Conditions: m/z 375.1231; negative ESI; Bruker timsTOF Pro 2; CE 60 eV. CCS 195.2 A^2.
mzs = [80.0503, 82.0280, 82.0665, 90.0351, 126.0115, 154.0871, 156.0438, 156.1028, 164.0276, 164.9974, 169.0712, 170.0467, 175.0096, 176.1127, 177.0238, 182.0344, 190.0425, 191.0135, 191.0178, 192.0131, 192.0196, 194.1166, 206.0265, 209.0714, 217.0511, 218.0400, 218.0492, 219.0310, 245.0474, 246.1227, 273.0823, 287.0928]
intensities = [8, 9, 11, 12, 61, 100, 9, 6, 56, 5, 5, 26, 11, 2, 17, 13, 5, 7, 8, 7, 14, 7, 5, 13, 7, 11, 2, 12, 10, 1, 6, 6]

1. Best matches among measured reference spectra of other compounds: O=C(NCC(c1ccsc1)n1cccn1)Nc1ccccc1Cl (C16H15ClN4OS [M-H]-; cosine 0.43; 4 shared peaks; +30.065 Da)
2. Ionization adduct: [M-H]-
3. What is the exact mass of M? 376.1302
4. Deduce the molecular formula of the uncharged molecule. C18H21ClN4O3
5. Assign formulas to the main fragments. 177.0238 C9H6ClN2-, 154.0871 C8H12NO2-, 90.0351 C6H4N-, 82.0665 C5H8N-, 82.0280 C4H4NO-
6. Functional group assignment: carboxylic acid, amide, benzene ring, piperidine, aryl chloride
7. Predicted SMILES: Cc1c(C(=O)N2CCCC(CCC(=O)O)C2)nnn1-c1ccccc1Cl
8. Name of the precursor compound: 3-{1-[1-(2-chlorophenyl)-5-methyl-1H-1,2,3-triazole-4-carbonyl]piperidin-3-yl}propanoic acid
